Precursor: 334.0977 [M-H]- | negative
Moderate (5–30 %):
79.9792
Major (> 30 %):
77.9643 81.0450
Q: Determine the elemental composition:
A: C14H17N5O3S
Q: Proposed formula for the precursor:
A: C14H16N5O3S-
Q: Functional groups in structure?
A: lactam, sulfonamide, pyridine, pyrazole
Q: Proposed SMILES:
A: C1(NS(=O)(=O)c2cnn(C)c2)CC(=O)N(C)C1c1cccnc1
Q: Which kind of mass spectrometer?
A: Bruker timsTOF Pro 2
Q: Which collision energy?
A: 60 eV
Q: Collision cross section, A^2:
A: 191.1
